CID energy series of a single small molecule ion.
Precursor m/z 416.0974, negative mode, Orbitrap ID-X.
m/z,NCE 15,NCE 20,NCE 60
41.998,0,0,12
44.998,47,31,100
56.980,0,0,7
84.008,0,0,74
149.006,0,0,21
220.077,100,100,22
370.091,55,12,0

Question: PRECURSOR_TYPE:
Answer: [M+HCOO]-
Question: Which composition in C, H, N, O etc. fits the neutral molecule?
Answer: C20H18FNO3S
Question: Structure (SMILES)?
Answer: O=C(NCC(O)c1ccc(-c2ccco2)s1)C1(c2ccc(F)cc2)CC1
